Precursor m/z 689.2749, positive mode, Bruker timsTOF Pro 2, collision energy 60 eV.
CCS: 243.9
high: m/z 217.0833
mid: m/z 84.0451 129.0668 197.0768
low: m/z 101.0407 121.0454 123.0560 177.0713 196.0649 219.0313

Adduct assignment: [2M+H]+
Which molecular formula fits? C19H18F2N2O2
Candidate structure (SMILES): O=C1CCC(C(=O)NC(Cc2cccc(F)c2)c2cccc(F)c2)N1
